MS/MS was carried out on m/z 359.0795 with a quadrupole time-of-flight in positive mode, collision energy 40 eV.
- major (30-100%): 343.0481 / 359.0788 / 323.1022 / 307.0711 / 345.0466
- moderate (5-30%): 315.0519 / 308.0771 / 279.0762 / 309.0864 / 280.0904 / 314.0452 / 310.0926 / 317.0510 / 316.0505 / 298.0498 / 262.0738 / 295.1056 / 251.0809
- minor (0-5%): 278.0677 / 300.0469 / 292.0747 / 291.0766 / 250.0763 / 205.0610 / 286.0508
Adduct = [M+H]+
Formula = C18H15ClN2O4
Smiles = COc1cc2nc(C(Cl)=Cc3ccc(O)cc3)[nH]c(=O)c2cc1OC
